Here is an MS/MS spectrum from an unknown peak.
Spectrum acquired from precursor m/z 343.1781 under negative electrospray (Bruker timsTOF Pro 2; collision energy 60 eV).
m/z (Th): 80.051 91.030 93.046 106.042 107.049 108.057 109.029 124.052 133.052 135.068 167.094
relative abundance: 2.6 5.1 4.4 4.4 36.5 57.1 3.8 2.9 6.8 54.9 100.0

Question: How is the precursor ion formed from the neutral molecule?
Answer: [M-H]-
Question: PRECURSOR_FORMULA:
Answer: C18H23N4O3-
Question: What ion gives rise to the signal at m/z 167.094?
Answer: C7H11N4O-
Question: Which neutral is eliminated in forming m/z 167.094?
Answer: C11H12O2
Question: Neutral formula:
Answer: C18H24N4O3
Question: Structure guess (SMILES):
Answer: CCCOc1cccc(CC(=O)N2CC(OC)C(c3c[nH]nn3)C2)c1
